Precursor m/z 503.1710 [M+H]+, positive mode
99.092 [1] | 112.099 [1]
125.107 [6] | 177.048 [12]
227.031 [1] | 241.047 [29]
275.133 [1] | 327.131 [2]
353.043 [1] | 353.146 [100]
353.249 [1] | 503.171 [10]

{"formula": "C23H30N6OS3", "fragments": "353.146 C16H25N4OS2+; 241.047 C10H13N2OS2+; 177.048 C9H9N2S+; 125.107 C7H13N2+", "rdbe": "12", "groups": "amide, tertiary amine, thioether, benzene ring, pyridine, piperazine, imidazole", "smiles": "CSc1cc(C)nc(SC)c1NC(=O)CN1CCN(CCSc2nc3ccccc3[nH]2)CC1", "instrument": "Orbitrap ID-X", "collision_energy": "NCE 20"}
